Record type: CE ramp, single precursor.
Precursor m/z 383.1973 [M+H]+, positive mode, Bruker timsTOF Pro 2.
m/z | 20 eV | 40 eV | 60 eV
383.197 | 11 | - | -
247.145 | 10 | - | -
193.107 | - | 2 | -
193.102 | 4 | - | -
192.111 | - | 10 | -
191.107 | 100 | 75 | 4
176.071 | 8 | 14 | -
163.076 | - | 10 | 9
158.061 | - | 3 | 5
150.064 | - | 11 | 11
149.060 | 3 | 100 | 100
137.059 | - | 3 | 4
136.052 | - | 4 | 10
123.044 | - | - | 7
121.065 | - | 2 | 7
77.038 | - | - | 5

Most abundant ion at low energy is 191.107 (C12H15O2+); at high energy it is 149.060 (C9H9O2+).
{"fragments": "247.145 C14H19N2O2+, 191.107 C12H15O2+, 176.071 C10H10NO2+, 149.060 C9H9O2+", "formula": "C22H26N2O4", "smiles": "CC(C)C(NC(=O)N1CCc2ccc(O)cc2C1)c1ccc2c(c1)OCCO2"}
